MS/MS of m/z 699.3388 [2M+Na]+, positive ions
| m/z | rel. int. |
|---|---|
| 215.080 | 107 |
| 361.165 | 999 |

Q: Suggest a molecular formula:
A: C19H22N4O2
Q: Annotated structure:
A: Cc1nc(C(C)(C)C)[nH]c(=O)c1C(=O)NC(C)c1cccc(C#N)c1
Q: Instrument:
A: Bruker timsTOF Pro 2
Q: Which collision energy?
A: 20/40/60 eV combined
Q: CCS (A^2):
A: 267.9
